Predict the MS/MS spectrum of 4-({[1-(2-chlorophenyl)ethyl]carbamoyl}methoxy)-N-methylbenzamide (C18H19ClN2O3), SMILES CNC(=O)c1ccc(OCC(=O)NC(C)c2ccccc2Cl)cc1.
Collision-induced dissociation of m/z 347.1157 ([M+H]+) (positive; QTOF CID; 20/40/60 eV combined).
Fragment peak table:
mass/charge    Height         Ion
--------------------------------------------
77.039         0.20           C6H5+
79.054         0.03           C6H7+
93.034         0.04           C6H5O+
95.049         0.02           C6H7O+
103.018        0.04           C7H3O+
103.055        0.58           C8H7+
107.049        0.13           C7H7O+
121.029        0.35           C7H5O2+
134.060        0.04           C8H8NO+
139.031        0.79           C8H8Cl+
152.071        0.12           C8H10NO2+
164.071        0.14           C9H10NO2+
178.050        0.10           C9H8NO3+
209.093        1.00           C10H13N2O3+
347.116        0.17           C18H20ClN2O3+
Collision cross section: 181.2
